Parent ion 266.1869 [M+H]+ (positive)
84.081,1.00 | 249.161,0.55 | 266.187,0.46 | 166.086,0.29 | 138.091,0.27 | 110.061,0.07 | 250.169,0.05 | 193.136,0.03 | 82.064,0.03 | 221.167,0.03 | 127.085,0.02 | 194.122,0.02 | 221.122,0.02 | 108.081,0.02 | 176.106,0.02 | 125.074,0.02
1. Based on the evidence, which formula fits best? C14H23N3O2
2. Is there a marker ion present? 84.081 = tetrahydropyridinium (piperidine type)
3. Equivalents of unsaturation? 5
4. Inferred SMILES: CCc1noc(CC)c1CC(=O)N1CCCC(N)C1
5. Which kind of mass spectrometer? Bruker timsTOF Pro 2
6. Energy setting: 20 eV
7. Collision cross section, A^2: 164.1
